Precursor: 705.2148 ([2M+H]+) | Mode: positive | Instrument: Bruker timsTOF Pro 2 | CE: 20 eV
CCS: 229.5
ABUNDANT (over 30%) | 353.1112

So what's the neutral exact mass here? 352.1035. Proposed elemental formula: C17H15F3N2O3. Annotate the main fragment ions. 353.1112 C17H16F3N2O3+.
